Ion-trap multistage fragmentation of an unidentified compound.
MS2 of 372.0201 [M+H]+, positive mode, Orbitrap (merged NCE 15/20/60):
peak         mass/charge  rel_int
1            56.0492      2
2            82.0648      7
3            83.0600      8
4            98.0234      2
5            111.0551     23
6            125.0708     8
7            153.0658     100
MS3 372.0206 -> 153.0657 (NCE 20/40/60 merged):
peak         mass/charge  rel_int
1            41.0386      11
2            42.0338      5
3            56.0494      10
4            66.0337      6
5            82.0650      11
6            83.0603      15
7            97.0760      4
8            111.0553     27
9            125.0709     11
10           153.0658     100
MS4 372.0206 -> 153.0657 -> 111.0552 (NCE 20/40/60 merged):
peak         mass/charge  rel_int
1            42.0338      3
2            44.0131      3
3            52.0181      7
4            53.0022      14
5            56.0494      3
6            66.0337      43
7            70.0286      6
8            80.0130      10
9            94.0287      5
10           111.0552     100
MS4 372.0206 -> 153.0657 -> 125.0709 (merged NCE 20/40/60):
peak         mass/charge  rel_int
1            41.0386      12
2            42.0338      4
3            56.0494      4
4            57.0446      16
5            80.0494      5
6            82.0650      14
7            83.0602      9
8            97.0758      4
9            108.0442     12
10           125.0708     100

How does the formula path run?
C13H15IN3O2+ -(C6H6IN)-> C7H9N2O2+ -(C2H2O)-> C5H7N2O+
C13H15IN3O2+ -(C6H6IN)-> C7H9N2O2+ -(CO)-> C6H9N2O+
- Molecular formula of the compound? C13H14IN3O2
- Elucidated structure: CC1=NNC(=O)C(CC(=O)Nc2ccc(I)cc2)C1
